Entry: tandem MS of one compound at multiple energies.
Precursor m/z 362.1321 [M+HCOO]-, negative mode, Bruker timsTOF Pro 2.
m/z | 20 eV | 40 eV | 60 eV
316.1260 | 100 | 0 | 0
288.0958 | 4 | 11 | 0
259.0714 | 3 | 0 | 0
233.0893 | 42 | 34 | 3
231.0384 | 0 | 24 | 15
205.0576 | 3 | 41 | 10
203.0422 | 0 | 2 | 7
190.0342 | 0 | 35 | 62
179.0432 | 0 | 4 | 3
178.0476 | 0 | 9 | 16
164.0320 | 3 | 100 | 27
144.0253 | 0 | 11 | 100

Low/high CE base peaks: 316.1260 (C17H16F2N3O-) / 144.0253 (C9H3FN-).
For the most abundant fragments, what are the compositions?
316.1260 C17H16F2N3O-; 288.0958 C15H12F2N3O-; 233.0893 C13H11F2N2-; 231.0384 C12H5F2N2O-; 205.0576 C11H7F2N2-; 178.0476 C10H6F2N-; 164.0320 C9H4F2N-; 144.0253 C9H3FN-
Top-ranked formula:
C17H17F2N3O
Write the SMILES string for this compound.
O=C(NC1CC1)C1CCCN1c1ccnc2c(F)cc(F)cc12
What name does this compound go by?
N-cyclopropyl-1-(6,8-difluoroquinolin-4-yl)pyrrolidine-2-carboxamide
